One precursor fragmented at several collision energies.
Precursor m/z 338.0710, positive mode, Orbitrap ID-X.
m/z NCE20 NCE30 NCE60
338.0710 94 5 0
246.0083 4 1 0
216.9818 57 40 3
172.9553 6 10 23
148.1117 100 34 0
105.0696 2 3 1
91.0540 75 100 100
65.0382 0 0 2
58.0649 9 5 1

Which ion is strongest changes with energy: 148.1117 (C10H14N+) at the low end, 91.0540 (C7H7+) at the high end.
Which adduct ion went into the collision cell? [M+H]+
Assign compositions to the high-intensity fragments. 216.9818 C9H7Cl2O2+; 172.9553 C7H3Cl2O+; 148.1117 C10H14N+; 91.0540 C7H7+
What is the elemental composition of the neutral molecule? C17H17Cl2NO2
Write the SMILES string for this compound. CN(CCOC(=O)c1ccc(Cl)cc1Cl)Cc1ccccc1
Any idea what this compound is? 2-[benzyl(methyl)amino]ethyl 2,4-dichlorobenzoate
